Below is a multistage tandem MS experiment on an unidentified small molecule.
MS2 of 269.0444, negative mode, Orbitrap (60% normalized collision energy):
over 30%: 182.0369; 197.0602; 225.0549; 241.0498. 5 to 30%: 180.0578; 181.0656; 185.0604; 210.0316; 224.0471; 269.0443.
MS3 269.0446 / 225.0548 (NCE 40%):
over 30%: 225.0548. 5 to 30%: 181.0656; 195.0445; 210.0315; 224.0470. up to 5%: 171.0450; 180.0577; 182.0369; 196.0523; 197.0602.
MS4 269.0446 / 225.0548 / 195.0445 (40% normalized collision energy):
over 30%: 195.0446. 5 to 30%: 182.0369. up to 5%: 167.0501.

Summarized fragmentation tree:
C15H9O5-, minus CO2 gives C14H9O3-, minus CH2O gives C13H7O2-
{"adduct": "[M-H]-", "formula": "C15H10O5", "np_class": "Polyketides / Polycyclic aromatic polyketides", "smiles": "Cc1cc(O)c2c(c1)C(=O)c1cc(O)cc(O)c1C2=O", "name": "emodin", "reported_from": "Senna alata, Cassia javanica, Senna sophera, among others"}
